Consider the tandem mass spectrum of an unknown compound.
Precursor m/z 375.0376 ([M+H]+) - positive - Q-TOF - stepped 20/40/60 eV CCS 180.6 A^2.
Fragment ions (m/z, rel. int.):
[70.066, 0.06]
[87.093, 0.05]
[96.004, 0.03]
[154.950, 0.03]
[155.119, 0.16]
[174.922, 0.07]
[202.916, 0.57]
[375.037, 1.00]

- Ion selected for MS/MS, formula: C14H20BrN2O3S+
- Neutral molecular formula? C14H19BrN2O3S
- Structure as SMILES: CC(CS(=O)(=O)c1ccc(Br)cc1)C(=O)N1CCC(N)C1
